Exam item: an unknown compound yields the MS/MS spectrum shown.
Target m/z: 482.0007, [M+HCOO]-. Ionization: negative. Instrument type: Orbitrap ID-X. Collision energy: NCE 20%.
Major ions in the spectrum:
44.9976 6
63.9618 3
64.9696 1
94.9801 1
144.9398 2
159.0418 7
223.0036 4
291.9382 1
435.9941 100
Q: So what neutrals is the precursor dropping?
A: CH2O2 (formic acid from the adduct) to 435.9941
Q: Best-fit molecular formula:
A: C15H15BrF3N3O2S
Q: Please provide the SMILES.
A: O=S(=O)(Cc1ccc(C(F)(F)F)cc1)N1CC(Cn2cc(Br)cn2)C1
